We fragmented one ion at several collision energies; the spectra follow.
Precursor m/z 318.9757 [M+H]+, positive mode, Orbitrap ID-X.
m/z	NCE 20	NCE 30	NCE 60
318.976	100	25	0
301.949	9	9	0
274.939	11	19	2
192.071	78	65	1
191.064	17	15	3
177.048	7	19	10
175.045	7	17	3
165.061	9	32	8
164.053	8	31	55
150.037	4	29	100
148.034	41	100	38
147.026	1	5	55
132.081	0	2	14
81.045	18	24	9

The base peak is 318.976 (C10H12IN2S+) when the collision energy is low and 150.037 (C8H8NS+) when it is high.
1. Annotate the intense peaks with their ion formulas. 274.939 C9H8IS+; 192.071 C10H12N2S+; 191.064 C10H11N2S+; 177.048 C9H9N2S+; 175.045 C10H9NS+; 165.061 C9H11NS+; 164.053 C9H10NS+; 150.037 C8H8NS+
2. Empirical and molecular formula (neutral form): C10H11IN2S
3. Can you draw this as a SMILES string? Cc1sc(C)c(C2C=CNC=N2)c1I
